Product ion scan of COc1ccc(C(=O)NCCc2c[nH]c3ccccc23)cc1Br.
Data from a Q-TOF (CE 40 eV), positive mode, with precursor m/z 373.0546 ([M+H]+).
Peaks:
    78.0465	0.086
    117.0701	0.048
    143.0732	0.049
    144.0813	0.805
    154.9499	0.062
    169.9363	0.041
    184.9601	0.098
    212.9552	1.000
Ion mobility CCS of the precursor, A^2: 177.4
